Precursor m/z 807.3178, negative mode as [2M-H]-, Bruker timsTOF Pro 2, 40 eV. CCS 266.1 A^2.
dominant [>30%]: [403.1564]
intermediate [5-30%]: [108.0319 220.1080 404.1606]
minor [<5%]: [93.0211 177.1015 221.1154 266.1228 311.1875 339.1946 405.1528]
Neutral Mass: 404.1631
Formula: C18H24N6O3S
Fragments: 108.0319 C3H2N5-
Smiles: CC(C)CC(NS(=O)(=O)c1ccc(C(C)C)cc1)c1nc(-c2nnc[nH]2)no1
